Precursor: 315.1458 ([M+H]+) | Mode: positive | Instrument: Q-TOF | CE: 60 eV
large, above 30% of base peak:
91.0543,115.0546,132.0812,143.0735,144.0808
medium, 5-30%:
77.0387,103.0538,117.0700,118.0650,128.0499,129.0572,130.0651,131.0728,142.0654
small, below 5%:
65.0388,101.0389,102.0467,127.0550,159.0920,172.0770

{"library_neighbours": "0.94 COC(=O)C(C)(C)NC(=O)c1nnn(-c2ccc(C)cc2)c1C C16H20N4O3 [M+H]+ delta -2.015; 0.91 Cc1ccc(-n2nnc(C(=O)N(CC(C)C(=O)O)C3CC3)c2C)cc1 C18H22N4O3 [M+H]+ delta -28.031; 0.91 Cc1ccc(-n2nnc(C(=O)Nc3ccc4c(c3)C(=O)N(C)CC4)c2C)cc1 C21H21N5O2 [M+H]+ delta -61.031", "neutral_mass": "314.1379", "formula": "C16H18N4O3", "diagnostic_ions": "77.0387 = phenyl", "smiles": "Cc1ccc(-n2nnc(C(=O)NC(C(=O)O)C3CC3)c2C)cc1"}
